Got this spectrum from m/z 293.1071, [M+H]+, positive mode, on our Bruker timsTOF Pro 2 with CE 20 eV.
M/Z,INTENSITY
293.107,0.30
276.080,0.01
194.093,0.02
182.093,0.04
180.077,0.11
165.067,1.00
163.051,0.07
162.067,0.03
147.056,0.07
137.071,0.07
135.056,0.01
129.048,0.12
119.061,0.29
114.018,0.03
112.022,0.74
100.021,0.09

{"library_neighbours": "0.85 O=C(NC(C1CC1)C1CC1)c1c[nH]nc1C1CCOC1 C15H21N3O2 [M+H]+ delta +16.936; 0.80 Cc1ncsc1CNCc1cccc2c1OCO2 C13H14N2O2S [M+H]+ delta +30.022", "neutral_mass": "292.0994", "formula": "C13H16N4O2S", "name": "N-[(4-methyl-1,3-thiazol-5-yl)methyl]-3-(oxolan-3-yl)-1H-pyrazole-4-carboxamide", "smiles": "Cc1ncsc1CNC(=O)c1c[nH]nc1C1CCOC1"}
